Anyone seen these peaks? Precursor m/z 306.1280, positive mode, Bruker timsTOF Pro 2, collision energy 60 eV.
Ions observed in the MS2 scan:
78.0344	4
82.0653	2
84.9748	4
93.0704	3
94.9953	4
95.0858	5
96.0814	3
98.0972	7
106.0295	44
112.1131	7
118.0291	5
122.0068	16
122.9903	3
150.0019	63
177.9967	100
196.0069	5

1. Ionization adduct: [M+H]+
2. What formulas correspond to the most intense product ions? 177.9967 C8H4NO2S+, 150.0019 C7H4NOS+, 122.0068 C6H4NS+, 112.1131 C7H14N+, 98.0972 C6H12N+, 95.0858 C7H11+, 93.0704 C7H9+
3. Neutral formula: C15H19N3O2S
4. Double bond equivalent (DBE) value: 8
5. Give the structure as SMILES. c1(-c2nc(C(=O)N3CCCC(C)C3CN)cs2)ccoc1
